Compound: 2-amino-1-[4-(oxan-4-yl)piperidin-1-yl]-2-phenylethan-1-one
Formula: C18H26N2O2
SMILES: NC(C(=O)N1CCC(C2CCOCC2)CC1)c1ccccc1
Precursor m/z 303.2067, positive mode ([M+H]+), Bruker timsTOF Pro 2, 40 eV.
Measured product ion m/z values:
79.055, 3 / 91.055, 23 / 106.066, 22 / 168.139, 9 / 170.155, 13 / 258.186, 100
